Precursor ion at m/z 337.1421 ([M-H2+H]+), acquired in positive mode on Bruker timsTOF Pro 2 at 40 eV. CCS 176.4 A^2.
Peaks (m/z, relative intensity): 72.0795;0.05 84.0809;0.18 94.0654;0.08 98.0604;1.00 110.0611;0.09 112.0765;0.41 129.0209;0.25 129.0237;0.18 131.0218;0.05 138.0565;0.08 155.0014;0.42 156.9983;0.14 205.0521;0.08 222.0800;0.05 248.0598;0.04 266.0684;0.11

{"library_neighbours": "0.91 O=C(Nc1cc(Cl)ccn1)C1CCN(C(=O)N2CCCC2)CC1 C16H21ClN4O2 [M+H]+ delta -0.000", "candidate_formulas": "C15H31O2PS2 (+0.5 ppm), C9H20ClFN10O (+3.1 ppm), C17H18N6O2 (+4.0 ppm), C8H21F3N6O5 (-6.1 ppm), C19H27FS2 (-9.9 ppm); 51 CHNOPSFCl formulas within 10 ppm", "formula": "C17H18N6O2", "fragments": "138.0565 C7H8NO2+; 112.0765 C6H10NO+; 110.0611 C6H8NO+; 98.0604 C5H8NO+; 94.0654 C6H8N+; 84.0809 C5H10N+; 72.0795 C4H10N+", "groups": "lactam; nitrile; pyridine", "smiles": "Cc1cc(N2CC(N3CC(c4nc(C)no4)CC3=O)C2)c(C#N)cn1"}
